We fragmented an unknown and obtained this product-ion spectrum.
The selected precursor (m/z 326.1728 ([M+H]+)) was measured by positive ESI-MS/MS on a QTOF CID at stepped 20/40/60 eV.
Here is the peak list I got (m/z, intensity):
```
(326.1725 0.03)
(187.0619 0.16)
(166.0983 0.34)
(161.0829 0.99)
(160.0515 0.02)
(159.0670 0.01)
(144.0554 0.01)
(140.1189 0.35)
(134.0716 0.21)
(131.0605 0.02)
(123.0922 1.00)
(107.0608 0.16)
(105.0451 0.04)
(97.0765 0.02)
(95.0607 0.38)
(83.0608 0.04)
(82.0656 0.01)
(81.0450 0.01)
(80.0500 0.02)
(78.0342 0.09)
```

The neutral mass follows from [M+H]+ as 326.1728 - 1.0073 = 325.1655 Da.
Tolerance 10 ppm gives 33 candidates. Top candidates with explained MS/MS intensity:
C16H19N7O +1.3 ppm, 100%
C13H20FN7O2 -2.2 ppm, 96%
C14H24N5O2P -3.8 ppm, 96%
C13H23N7OS -9.1 ppm, 96%
In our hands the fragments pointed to C16H19N7O: +1.3 ppm, RDBE 11.
Diagnostic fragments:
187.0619 C9H7N4O+, loss of C7H13N3
166.0983 C8H12N3O+, loss of C8H8N4
161.0829 C8H9N4+, loss of C8H11N3O
140.1189 C7H14N3+, loss of C9H6N4O
134.0716 C7H8N3+, loss of C9H12N4O
123.0922 C7H11N2+, loss of C9H9N5O
107.0608 C6H7N2+, loss of C10H13N5O
95.0607 C5H7N2+, loss of C11H13N5O
78.0342 C5H4N+, loss of C11H16N6O
Portions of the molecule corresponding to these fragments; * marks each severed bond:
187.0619 *C(=O)Nc1cnn(-c2ccccn2)c1
166.0983 *C(=O)NC(C)Cc1cc(C)[nH]n1
161.0829 *Nc1cnn(-c2ccccn2)c1
140.1189 *NC(C)Cc1cc(C)[nH]n1
Candidate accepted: Cc1cc(CC(C)NC(=O)Nc2cnn(-c3ccccn3)c2)n[nH]1, C16H19N7O.
